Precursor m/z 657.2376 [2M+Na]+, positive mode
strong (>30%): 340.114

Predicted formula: C15H18F3NO3. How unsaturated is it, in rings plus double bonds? 6. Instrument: Bruker timsTOF Pro 2. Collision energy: 40 eV. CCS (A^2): 251.8.
